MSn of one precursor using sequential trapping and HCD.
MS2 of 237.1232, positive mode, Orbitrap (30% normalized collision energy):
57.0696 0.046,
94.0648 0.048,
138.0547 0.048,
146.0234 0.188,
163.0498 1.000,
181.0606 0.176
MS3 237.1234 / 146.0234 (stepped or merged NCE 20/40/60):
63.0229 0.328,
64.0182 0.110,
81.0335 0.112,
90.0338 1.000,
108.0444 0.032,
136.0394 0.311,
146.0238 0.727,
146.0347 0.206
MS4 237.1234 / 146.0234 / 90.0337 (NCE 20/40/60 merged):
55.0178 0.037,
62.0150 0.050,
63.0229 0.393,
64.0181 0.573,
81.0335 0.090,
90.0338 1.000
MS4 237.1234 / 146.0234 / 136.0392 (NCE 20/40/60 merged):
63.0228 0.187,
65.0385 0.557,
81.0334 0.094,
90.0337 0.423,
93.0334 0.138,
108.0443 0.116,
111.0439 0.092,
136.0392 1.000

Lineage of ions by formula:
C12H17N2O3+, minus C4H13NO gives C8H4NO2+, minus C2O2 gives C6H4N+
{"adduct": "[M+H]+", "formula": "C12H16N2O3", "smiles": "CC(C)(C)NC(=O)Nc1cccc(C(=O)O)c1"}
